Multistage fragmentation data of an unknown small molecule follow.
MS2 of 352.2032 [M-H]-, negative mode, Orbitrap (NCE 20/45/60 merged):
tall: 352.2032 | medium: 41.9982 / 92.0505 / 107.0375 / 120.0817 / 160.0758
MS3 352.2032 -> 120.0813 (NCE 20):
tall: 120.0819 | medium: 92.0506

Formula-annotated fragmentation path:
C21H26N3O2- -(C13H16N2O2)-> C8H10N-
Neutral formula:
C21H27N3O2
Suggested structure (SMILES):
C1C(CNC(=O)c2cc3c([nH]2)CCCC3)CCN1c1ccccc1OC
